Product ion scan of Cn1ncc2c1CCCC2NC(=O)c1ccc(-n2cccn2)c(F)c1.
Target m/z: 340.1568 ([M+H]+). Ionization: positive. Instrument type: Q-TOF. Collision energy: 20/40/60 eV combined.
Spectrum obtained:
- short [≤ 5 %]: 161.051 [C9H6FN2+]; 136.056 [C8H7FN+]; 134.040 [C8H5FN+]; 120.069; 119.061; 116.050 [C8H6N+]; 108.081 [C7H10N+]; 95.064; 93.058; 77.038 [C6H5+]
- medium [5–30 %]: 206.073 [C10H9FN3O+]; 189.046 [C10H6FN2O+]; 163.067 [C9H8FN2+]; 94.065 [C6H8N+]
- tall [> 30 %]: 340.158 [C18H19FN5O+]; 135.092 [C8H11N2+]
